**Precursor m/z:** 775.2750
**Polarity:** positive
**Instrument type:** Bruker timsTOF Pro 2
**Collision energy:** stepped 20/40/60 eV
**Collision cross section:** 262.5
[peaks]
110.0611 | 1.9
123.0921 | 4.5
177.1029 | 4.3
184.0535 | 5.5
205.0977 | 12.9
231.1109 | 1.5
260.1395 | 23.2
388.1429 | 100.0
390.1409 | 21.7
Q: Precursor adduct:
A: [2M+H]+
Q: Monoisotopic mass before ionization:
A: 387.1350
Q: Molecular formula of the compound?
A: C20H22ClN3O3
Q: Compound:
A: 1-[2-(2-chlorophenoxy)ethyl]-N-ethyl-5-oxo-N-(pyridin-3-yl)pyrrolidine-3-carboxamide
Q: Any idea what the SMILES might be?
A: CCN(C(=O)C1CC(=O)N(CCOc2ccccc2Cl)C1)c1cccnc1
